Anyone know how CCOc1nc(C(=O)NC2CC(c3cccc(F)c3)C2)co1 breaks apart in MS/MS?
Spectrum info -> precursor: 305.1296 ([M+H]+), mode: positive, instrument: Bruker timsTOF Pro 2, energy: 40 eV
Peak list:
faint: 83.0297	121.0456	127.0549	133.0457. moderate: 112.0037	128.0627	129.0706	134.0535	147.0612. intense: 109.0455	149.0767.
